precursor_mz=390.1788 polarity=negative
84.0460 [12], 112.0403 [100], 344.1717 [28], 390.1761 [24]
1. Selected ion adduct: [M+HCOO]-
2. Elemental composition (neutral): C17H23N5O3
3. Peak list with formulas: 344.1717 C17H22N5O3-; 112.0403 C5H6NO2-; 84.0460 C4H6NO-
4. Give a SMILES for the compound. CNC(=O)C1CC(=O)N(C2CN(C(=O)c3cnn(CC4CC4)c3)C2)C1
5. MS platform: Bruker timsTOF Pro 2
6. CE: 20/40/60 eV combined
7. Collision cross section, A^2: 194.7
